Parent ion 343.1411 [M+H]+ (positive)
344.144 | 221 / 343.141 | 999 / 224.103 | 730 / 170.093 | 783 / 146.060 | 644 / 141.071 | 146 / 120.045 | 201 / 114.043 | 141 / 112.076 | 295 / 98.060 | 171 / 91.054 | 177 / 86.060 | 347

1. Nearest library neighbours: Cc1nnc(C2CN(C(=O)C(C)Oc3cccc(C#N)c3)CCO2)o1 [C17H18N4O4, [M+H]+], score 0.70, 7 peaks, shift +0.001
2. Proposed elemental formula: C17H18N4O4
3. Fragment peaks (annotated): 224.103 C10H14N3O3+; 170.093 C7H12N3O2+; 146.060 C9H8NO+
4. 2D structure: Cc1nnc(C2CN(C(=O)C(C)Oc3ccccc3C#N)CCO2)o1
5. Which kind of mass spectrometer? Bruker timsTOF Pro 2
6. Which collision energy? 20/40/60 eV combined
7. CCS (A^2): 170.6
